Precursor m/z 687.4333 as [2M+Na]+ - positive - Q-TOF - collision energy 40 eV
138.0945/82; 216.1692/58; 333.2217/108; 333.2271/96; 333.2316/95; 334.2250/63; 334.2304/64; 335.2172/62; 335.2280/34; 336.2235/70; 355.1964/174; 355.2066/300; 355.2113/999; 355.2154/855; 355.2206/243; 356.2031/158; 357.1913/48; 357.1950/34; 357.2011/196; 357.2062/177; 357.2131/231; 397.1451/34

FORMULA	C18H28N4O2
GROUPS	amide, pyrrolidine, pyrazole
SMILES	CCc1c(NC(=O)C2CCCN2C(=O)C2CC2)cnn1CC(C)C
